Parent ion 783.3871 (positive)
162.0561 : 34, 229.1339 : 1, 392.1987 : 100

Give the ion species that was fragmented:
[2M+H]+
If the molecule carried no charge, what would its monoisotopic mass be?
391.1896
Formula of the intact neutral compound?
C23H25N3O3
What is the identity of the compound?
N-{4-[4-(5-methoxy-1H-indol-3-yl)piperidine-1-carbonyl]phenyl}acetamide
Any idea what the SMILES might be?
COc1ccc2[nH]cc(C3CCN(C(=O)c4ccc(NC(C)=O)cc4)CC3)c2c1
Which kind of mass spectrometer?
Bruker timsTOF Pro 2
Collision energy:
40 eV
Collision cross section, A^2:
274.5
